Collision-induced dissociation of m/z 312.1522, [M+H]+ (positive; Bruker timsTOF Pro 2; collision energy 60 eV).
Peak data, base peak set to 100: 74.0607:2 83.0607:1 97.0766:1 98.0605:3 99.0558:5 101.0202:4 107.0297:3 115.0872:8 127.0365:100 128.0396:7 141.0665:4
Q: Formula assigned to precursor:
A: C15H20F2N3O2+
Q: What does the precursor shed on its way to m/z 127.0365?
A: C8H15N3O2
Q: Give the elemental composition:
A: C15H19F2N3O2
Q: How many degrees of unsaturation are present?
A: 7
Q: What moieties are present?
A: amide, urea, benzene ring, aryl fluoride
Q: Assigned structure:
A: CC(=O)NC1CN(C(=O)NCC(C)c2ccc(F)cc2F)C1
